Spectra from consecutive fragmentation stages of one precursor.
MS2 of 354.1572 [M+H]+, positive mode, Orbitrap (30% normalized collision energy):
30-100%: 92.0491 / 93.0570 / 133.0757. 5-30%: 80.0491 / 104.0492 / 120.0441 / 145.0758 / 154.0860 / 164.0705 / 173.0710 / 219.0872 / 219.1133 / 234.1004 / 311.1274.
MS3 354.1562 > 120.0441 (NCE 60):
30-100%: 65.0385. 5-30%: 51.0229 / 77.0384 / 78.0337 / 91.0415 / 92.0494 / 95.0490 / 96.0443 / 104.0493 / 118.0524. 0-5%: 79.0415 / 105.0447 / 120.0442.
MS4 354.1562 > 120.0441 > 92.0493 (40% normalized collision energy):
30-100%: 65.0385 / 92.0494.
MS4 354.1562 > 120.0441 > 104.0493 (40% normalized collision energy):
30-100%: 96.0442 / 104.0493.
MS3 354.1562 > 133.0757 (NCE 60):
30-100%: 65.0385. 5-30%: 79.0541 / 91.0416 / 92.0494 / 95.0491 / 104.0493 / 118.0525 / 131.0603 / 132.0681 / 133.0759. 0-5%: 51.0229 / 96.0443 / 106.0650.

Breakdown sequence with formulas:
C18H20N5O3+ -(C11H14N4O2)-> C7H6NO+ -(CO)-> C6H6N+
C18H20N5O3+ -(C11H14N4O2)-> C7H6NO+ -(O)-> C7H6N+
FORMULA	C18H19N5O3
SMILES	COc1cc(NC(=O)c2nnn(Cc3ccncc3)c2C)cc(OC)c1
